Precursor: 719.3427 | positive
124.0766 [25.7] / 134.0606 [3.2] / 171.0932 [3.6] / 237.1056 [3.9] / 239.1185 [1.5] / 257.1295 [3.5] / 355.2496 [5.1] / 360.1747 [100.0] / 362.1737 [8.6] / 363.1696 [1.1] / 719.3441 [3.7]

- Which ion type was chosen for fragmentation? [2M+H]+
- what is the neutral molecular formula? C19H25N3O2S
- Does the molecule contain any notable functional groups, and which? amide; secondary amine; thioether; benzene ring; pyrrolidine
- Propose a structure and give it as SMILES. Cc1c(NC(=O)C2CC3CCC2N3)cccc1C(=O)N1CCSCC1
- MS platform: Bruker timsTOF Pro 2
- CE: 20/40/60 eV combined
- CCS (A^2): 273.7
